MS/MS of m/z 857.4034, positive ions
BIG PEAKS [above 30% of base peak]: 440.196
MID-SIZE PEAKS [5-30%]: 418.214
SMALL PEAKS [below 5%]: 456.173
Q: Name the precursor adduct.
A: [2M+Na]+
Q: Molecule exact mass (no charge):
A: 417.2064
Q: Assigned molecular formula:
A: C22H28FN3O4
Q: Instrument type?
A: Bruker timsTOF Pro 2
Q: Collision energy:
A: 40 eV
Q: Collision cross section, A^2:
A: 279.9
